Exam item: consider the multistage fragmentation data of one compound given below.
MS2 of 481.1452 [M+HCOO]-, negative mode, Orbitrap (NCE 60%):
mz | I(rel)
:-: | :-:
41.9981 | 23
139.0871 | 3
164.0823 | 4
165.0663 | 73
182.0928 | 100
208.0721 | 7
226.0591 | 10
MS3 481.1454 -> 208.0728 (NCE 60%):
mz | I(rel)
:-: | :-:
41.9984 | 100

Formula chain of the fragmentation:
C20H20F3N6O5- -(C11H10F3N3O2)-> C9H10N3O3-
MolecularFormula: C19H19F3N6O3. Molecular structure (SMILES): C1CC(CNC(=O)Nc2ccn(-c3cccc(C(F)(F)F)c3)n2)C2(C1)NC(=O)NC2=O.
